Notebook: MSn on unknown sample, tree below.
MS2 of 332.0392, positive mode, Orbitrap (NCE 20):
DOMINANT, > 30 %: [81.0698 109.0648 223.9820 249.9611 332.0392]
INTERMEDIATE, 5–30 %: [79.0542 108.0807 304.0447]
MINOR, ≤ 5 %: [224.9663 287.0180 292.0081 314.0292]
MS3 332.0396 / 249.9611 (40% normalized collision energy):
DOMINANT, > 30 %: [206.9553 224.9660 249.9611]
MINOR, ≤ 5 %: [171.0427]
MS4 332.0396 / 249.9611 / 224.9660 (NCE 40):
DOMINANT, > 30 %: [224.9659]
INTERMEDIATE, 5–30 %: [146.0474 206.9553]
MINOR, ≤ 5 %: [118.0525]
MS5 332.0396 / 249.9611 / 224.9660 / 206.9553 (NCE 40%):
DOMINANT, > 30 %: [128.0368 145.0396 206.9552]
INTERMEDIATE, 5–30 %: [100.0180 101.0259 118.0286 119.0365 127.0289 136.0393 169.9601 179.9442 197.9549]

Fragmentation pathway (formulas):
C15H15BrN3O+, minus C6H10 gives C9H5BrN3O+
Precursor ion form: [M+H]+. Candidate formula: C15H14BrN3O. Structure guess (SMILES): C=C1CC(C)(C(=O)Nc2ccc3cc(Br)cnc3n2)C1.
